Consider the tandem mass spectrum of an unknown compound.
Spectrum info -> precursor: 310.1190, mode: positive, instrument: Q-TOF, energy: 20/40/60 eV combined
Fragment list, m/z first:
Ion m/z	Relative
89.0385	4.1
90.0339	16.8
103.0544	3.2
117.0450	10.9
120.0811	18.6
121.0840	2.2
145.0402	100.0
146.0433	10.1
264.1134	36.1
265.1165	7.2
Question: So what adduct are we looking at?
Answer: [M+H]+
Question: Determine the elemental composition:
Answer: C17H15N3O3
Question: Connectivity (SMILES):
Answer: O=C(NC(Cc1ccccc1)C(=O)O)c1n[nH]c2ccccc12
Question: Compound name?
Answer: 2-[(1H-indazol-3-yl)formamido]-3-phenylpropanoic acid
